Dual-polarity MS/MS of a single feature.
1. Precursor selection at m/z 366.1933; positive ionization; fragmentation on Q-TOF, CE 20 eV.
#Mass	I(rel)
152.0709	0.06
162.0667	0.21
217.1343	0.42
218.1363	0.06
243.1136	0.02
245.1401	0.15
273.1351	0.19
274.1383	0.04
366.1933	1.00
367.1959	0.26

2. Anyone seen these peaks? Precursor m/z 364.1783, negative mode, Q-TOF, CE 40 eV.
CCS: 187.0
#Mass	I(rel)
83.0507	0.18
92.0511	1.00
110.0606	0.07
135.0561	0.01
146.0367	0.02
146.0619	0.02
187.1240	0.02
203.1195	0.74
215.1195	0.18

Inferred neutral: 365.1860 from 366.1933 as [M+H]+; 365.1856 from 364.1783 as [M-H]-
Formula	C20H23N5O2
Fragments	from the [M+H]+ precursor, 273.1351 C14H17N4O2+, 245.1401 C13H17N4O+, 217.1343 C13H17N2O+, 162.0667 C8H8N3O+
Smiles	Cn1cc(-c2cc(CN3CCCC(C(=O)Nc4ccccc4)C3)on2)cn1
